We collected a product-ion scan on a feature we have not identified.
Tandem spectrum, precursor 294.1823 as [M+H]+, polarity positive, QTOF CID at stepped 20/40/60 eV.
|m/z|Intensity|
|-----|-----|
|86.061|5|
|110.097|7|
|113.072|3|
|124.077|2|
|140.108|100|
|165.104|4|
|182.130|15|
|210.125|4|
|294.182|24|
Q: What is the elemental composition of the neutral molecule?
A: C15H23N3O3
Q: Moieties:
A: tertiary amine, morpholine
Q: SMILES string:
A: C1CC(c2nc(CN3CCOC(C4CC4)C3)no2)CCO1
Q: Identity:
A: 2-cyclopropyl-4-{[5-(oxan-4-yl)-1,2,4-oxadiazol-3-yl]methyl}morpholine
